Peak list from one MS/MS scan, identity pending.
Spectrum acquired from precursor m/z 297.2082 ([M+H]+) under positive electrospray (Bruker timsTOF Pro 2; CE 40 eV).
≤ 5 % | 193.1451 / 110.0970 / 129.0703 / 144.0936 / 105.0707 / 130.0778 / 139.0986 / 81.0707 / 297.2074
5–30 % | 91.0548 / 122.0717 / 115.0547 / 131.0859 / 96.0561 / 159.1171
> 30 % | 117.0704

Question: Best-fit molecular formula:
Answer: C18H24N4
Question: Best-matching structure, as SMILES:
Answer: CC1(C)C(NC2CCc3ncnn3C2)CC1c1ccccc1
Question: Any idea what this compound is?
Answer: N-(2,2-dimethyl-3-phenylcyclobutyl)-5H,6H,7H,8H-[1,2,4]triazolo[1,5-a]pyridin-6-amine
